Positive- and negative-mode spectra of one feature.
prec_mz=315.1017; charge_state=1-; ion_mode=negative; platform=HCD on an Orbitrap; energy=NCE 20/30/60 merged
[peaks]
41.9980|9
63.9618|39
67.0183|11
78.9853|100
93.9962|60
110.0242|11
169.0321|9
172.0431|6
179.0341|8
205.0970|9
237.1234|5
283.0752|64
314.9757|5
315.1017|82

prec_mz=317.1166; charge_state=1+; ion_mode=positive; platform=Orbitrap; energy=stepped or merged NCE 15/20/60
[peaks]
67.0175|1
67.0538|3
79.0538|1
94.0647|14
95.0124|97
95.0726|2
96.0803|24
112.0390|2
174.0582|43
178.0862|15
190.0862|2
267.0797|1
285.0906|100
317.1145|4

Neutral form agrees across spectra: 316.1090 from 315.1017 as [M-H]-; 316.1093 from 317.1166 as [M+H]+.
Q: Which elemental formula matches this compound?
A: C13H20N2O5S
Q: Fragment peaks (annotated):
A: from the [M+H]+ precursor, 285.0906 C12H17N2O4S+, 178.0862 C10H12NO2+, 174.0582 C7H12NO2S+, 96.0803 C6H10N+, 95.0124 C5H3O2+
Q: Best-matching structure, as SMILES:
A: COC1(CNC(=O)c2ccoc2)CCN(S(C)(=O)=O)CC1
